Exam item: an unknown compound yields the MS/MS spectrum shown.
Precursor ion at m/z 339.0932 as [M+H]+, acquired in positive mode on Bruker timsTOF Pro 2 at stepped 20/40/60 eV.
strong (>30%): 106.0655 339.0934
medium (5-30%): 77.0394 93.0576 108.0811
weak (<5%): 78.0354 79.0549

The [M+H]+ assignment implies a neutral mass of 339.0932 - 1.0073 = 338.0859 Da.
formula_candidates=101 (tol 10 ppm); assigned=C16H19ClN2O2S; error=+1.0 ppm; rdbe=8
The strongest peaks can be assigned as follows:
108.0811 C7H10N+, loss of C9H10ClNO2S
106.0655 C7H8N+, loss of C9H12ClNO2S
93.0576 C6H7N+, loss of C10H13ClNO2S
78.0354 C5H4N+, loss of C11H16ClNO2S
77.0394 C6H5+, loss of C10H15ClN2O2S; phenyl
Fragments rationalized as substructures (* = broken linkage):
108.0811 *Cc1cccnc1C
106.0655 *Cc1cccnc1C
93.0576 *c1cccnc1C
78.0354 *c1cccnc1*
The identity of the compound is CCS(=O)(=O)c1cc(Cl)cc(CNCc2cccnc2C)c1, formula C16H19ClN2O2S.
